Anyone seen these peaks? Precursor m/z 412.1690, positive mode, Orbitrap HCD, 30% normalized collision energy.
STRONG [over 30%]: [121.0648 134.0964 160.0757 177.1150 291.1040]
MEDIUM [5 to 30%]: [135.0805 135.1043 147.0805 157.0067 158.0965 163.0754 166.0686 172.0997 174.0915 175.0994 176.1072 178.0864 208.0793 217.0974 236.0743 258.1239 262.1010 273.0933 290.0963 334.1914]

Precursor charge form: [M+H]+
Calc. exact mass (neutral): 411.1617
Give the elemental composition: C22H25N3O3S
Annotated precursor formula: C22H26N3O3S+
RDB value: 12
Give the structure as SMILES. Cc1cc(C)c(NC(=O)CSc2nnc(COc3c(C)cccc3C)o2)c(C)c1
What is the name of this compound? 2-({5-[(2,6-dimethylphenoxy)methyl]-1,3,4-oxadiazol-2-yl}sulfanyl)-N-(2,4,6-trimethylphenyl)acetamide
